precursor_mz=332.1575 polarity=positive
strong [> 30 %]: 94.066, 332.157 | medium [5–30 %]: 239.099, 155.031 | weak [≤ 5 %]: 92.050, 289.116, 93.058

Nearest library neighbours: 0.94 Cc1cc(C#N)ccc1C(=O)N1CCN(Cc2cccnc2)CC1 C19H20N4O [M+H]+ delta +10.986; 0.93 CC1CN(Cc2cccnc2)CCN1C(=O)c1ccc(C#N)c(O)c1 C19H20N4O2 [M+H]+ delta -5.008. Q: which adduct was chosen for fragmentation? [M+H]+. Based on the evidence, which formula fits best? C18H19F2N3O. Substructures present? amide; tertiary amine; benzene ring; pyridine; piperazine; aryl fluoride. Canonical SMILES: Cc1cc(F)c(C(=O)N2CCN(Cc3cccnc3)CC2)cc1F. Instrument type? Bruker timsTOF Pro 2. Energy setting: 20 eV. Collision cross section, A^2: 178.0.
